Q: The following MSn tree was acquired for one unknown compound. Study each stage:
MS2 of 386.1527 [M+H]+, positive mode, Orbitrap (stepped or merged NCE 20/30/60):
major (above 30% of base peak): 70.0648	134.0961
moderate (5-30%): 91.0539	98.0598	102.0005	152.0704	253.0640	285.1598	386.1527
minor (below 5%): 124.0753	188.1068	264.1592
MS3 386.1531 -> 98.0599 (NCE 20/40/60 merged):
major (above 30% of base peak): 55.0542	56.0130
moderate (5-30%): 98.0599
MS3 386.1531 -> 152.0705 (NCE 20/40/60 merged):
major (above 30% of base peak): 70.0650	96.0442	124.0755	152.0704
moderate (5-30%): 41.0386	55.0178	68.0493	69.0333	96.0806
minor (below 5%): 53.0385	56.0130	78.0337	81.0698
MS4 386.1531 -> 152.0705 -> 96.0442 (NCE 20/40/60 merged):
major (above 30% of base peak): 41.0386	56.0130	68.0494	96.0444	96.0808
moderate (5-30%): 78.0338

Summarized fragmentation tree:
C20H24N3O3S+ -(C15H16N2O2S)-> C5H8NO+
C20H24N3O3S+ -(C12H14N2OS)-> C8H10NO2+ -(C3H4O)-> C5H6NO+
Formula: C20H23N3O3S
Name: 1-(3,4-dimethylphenyl)-4-[3-(1,3-thiazol-2-yloxy)pyrrolidine-1-carbonyl]pyrrolidin-2-one
Smiles: Cc1ccc(N2CC(C(=O)N3CCC(Oc4nccs4)C3)CC2=O)cc1C
